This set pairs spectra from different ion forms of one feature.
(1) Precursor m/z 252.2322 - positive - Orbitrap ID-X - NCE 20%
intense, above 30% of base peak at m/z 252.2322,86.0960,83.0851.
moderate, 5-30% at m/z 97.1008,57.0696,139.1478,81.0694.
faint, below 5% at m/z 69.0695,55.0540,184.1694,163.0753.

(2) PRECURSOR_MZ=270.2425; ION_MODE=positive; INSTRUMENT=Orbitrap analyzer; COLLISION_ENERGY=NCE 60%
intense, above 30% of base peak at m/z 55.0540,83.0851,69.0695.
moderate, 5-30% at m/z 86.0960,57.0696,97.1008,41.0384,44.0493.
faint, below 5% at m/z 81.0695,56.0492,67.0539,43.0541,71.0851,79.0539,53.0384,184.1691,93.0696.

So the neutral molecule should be 269.2355 from 252.2322 as [M+H-H2O]+; 269.2352 from 270.2425 as [M+H]+.
1. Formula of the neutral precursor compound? C16H31NO2
2. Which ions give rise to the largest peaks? from the [M+H-H2O]+ precursor, 139.1478 C10H19+, 97.1008 C7H13+, 86.0960 C5H12N+, 83.0851 C6H11+, 57.0696 C4H9+
3. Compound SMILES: CCCCC1CCC(C(=O)NCC(C)(O)CC)CC1
